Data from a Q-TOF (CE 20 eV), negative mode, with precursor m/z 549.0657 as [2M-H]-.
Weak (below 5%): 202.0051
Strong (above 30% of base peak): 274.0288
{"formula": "C11H11ClFNO4"}
